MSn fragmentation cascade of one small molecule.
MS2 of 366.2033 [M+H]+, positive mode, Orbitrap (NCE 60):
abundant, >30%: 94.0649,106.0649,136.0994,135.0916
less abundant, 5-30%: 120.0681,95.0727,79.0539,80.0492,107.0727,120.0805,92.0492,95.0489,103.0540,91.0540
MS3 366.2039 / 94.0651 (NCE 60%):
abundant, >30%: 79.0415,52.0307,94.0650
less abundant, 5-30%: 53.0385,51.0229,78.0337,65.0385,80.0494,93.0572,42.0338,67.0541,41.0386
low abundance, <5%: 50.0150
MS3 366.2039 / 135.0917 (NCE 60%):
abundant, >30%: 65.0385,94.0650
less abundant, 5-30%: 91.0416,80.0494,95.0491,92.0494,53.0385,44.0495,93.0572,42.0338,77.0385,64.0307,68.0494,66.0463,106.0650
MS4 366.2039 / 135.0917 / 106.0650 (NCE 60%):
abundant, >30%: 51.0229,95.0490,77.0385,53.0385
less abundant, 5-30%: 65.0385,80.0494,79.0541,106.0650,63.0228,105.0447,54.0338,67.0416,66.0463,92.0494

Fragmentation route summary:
C19H24N7O+, minus C13H16N6O gives C6H8N+
C19H24N7O+, minus C11H13N5O gives C8H11N2+, minus CH3N gives C7H8N+
- Write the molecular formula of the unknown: C19H23N7O
- Predicted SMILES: Cc1nnnn1C(Cc1ccccc1)C(=O)NCc1cccc(N(C)C)n1
